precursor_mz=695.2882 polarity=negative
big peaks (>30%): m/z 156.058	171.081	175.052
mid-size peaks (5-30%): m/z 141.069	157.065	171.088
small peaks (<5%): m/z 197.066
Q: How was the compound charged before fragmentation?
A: [2M-H]-
Q: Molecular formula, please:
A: C21H20N2O3
Q: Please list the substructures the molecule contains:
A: amide; methoxy; benzene ring
Q: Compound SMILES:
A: COc1ccc2cccc(CC(=O)Nc3ccc(C(N)=O)c(C)c3)c2c1
Q: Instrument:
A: Bruker timsTOF Pro 2
Q: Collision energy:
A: 60 eV
Q: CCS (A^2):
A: 256.7
